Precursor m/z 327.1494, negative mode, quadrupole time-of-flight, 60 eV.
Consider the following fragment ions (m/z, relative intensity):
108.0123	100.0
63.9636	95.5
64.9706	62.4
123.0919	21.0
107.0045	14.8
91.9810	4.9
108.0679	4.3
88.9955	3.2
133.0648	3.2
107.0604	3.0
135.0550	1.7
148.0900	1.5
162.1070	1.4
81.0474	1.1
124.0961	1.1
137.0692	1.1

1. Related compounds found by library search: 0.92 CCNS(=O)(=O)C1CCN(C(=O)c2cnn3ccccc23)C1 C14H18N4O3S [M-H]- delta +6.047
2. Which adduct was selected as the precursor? [M-H]-
3. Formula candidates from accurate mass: C14H24N4O3S (-0.7 ppm), C16H25ClN2O3 (+4.0 ppm), C10H23F2N6O2P (-6.5 ppm), C16H28Cl2F2 (+9.3 ppm); 42 CHNOPSFCl formulas within 10 ppm
4. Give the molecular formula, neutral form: C14H24N4O3S
5. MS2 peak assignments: 108.0123 C2H6NO2S-, 64.9706 HO2S-, 63.9636 O2S-
6. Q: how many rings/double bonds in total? 5
7. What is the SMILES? CCNS(=O)(=O)C1CCN(C(=O)c2c(C)n[nH]c2C(C)C)C1
